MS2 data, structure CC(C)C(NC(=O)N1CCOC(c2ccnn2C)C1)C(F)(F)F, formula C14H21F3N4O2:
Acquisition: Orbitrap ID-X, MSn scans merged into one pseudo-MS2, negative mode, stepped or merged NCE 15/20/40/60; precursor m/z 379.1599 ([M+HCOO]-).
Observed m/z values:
44.9978 = 0.14; 66.0348 = 0.12 C4H4N-; 81.0457 = 0.16 C4H5N2-; 84.0454 = 0.45 C4H6NO-; 123.0564 = 0.07 C6H7N2O-; 136.0879 = 0.29 C7H10N3-; 166.0985 = 0.61 C8H12N3O-; 333.1542 = 1.00 C14H20F3N4O2-
